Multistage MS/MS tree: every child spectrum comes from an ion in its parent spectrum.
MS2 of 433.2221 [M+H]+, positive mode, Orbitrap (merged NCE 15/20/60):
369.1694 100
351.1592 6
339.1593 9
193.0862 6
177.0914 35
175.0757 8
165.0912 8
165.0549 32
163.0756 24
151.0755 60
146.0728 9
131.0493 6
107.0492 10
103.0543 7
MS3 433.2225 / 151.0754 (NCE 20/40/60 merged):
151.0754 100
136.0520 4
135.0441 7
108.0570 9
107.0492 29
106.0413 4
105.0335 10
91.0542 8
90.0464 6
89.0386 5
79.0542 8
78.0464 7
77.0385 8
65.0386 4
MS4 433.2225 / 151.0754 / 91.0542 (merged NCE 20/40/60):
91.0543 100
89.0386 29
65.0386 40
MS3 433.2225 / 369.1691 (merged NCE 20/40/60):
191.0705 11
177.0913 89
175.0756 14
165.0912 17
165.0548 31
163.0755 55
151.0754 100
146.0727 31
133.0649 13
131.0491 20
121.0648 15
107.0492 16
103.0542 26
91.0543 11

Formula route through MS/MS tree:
C24H33O7+, minus C15H22O5 gives C9H11O2+, minus C2H4O2 gives C7H7+
C24H33O7+, minus C2H8O2 gives C22H25O5+
FORMULA	C24H32O7
CLASS	Dibenzylbutane lignans
NP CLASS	Shikimates and Phenylpropanoids > Lignans
NAME	Niranthin
SMILES	COCC(Cc1ccc(OC)c(OC)c1)C(COC)Cc1cc(OC)c2c(c1)OCO2
